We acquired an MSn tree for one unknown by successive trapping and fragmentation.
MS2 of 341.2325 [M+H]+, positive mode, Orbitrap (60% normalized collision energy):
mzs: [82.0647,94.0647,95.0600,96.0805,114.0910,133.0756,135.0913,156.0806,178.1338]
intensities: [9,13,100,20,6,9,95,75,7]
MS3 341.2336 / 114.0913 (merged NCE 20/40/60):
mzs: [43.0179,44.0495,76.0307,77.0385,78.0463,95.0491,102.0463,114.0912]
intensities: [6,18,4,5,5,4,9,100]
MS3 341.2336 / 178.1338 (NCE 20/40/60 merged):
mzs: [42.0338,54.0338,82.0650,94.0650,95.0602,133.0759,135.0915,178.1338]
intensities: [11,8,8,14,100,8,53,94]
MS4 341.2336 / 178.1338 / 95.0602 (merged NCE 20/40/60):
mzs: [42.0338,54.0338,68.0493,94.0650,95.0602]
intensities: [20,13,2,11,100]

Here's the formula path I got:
C20H29N4O+, minus C14H17N3 gives C6H12NO+
C20H29N4O+, minus C10H13NO gives C10H16N3+, minus C5H9N gives C5H7N2+
formula	C20H28N4O
smiles	c1ccc(C(C)C)c(NC(=O)CN2CCC(Cc3cnn(C)c3)C2)c1
